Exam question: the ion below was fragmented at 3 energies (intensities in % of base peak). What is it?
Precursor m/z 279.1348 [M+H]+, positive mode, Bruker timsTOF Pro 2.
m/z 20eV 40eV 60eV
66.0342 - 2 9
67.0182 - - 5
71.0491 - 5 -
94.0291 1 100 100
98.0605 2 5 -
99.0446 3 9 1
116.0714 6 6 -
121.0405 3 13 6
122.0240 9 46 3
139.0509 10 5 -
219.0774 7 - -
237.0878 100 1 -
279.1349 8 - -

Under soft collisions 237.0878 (C11H13N2O4+) leads; under hard collisions 94.0291 (C5H4NO+) leads.
FRAGMENTS	237.0878 C11H13N2O4+; 139.0509 C6H7N2O2+; 122.0240 C6H4NO2+; 121.0405 C6H5N2O+; 94.0291 C5H4NO+
FORMULA	C14H18N2O4
NAME	(1s,3s)-3-[3-(propan-2-yloxy)pyridine-2-amido]cyclobutane-1-carboxylic acid
SMILES	CC(C)Oc1cccnc1C(=O)NC1CC(C(=O)O)C1
